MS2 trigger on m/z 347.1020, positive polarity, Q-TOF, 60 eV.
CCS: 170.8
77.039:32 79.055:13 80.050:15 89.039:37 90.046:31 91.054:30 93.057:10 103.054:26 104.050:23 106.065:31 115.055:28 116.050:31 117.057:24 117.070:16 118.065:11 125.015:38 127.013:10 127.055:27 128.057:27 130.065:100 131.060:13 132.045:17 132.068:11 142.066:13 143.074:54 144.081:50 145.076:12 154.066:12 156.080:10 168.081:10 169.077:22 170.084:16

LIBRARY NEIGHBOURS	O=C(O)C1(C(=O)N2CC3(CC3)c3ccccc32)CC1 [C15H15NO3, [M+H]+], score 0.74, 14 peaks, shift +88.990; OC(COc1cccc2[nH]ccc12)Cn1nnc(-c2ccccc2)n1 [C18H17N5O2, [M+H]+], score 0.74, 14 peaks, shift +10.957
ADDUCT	[M+H]+
CANDIDATE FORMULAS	C15H15ClN6O2 (+0.6 ppm), C15H17F3N2O2S (-4.5 ppm), C12H23FO6S2 (+7.8 ppm), C10H12F6N6O (-8.5 ppm); 102 CHNOPSFCl formulas within 10 ppm
FORMULA	C15H15ClN6O2
FRAGMENTS	144.081 C10H10N+; 143.074 C10H9N+; 130.065 C9H8N+; 89.039 C7H5+; 77.039 C6H5+
SMILES	Cc1noc(Cl)c1CCC(=O)Nc1cccc(Cc2nn[nH]n2)c1
